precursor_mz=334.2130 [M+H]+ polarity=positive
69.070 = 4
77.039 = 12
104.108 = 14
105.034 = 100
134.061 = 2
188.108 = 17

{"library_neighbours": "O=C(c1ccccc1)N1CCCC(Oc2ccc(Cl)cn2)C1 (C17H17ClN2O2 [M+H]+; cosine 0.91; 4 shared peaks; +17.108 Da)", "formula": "C18H27N3O3", "fragments": "188.108 C12H14NO+, 105.034 C7H5O+, 104.108 C5H14NO+, 77.039 C6H5+, 69.070 C5H9+", "diagnostic_ions": "105.034 = benzoyl; 77.039 = phenyl", "groups": "amide, alcohol, urea, benzene ring, piperidine", "smiles": "CC(C)C(CO)NC(=O)NC1CCN(C(=O)c2ccccc2)CC1", "instrument": "Bruker timsTOF Pro 2", "collision_energy": "40 eV", "ccs": "180.7"}
